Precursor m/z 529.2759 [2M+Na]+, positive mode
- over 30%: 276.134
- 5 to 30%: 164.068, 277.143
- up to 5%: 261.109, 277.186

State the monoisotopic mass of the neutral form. 253.1426. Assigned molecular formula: C12H19N3O3. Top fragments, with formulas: 164.068 C7H11NNaO2+. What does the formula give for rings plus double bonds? 5. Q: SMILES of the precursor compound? Cc1noc(C)c1NC(=O)NC(C)C1CCCO1. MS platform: Bruker timsTOF Pro 2. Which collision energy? 20 eV. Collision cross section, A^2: 226.7.
